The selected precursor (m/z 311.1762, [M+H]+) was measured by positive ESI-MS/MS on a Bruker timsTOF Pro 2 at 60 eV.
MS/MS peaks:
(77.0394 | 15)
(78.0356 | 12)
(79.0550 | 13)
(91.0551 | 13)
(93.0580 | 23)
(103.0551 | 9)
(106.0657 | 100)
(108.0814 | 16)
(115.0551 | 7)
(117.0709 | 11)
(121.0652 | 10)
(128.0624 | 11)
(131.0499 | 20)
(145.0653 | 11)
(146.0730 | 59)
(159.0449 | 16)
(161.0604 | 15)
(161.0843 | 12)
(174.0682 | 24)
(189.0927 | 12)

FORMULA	C19H22N2O2
SMILES	COc1ccc2oc(C(C)NCc3cccnc3C)c(C)c2c1
